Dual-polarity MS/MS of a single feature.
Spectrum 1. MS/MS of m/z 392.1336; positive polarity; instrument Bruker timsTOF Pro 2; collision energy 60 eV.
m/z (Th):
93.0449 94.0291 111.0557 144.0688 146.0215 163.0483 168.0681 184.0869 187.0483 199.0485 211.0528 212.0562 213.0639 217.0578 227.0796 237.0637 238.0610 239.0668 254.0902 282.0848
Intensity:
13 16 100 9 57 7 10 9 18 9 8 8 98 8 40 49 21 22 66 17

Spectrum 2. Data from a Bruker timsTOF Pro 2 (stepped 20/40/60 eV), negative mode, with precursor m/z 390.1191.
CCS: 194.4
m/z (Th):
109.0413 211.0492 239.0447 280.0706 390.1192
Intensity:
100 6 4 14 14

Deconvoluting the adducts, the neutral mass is 391.1263 from 392.1336 as [M+H]+; 391.1264 from 390.1191 as [M-H]-.
Question: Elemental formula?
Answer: C18H16F3N5O2
Question: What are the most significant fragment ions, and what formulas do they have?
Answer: from the [M-H]- precursor, 280.0706 C13H9F3N3O-; 211.0492 C10H6F3N2-
Question: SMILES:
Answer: Cc1nn(-c2ccc(C(F)(F)F)cn2)c(C)c1CC(=O)Nc1ncccc1O
